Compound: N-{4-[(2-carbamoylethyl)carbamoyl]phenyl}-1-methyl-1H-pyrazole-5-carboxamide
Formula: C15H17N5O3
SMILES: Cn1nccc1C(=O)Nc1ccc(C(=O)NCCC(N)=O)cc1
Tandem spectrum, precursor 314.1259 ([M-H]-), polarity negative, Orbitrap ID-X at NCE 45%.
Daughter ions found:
m/e,I(rel),ion
41.998,66,CNO-
54.034,33,C3H4N-
58.029,8,C2H4NO-
81.045,32,C4H5N2-
161.035,100,
243.088,13,C12H11N4O2-
255.088,5,C13H11N4O2-
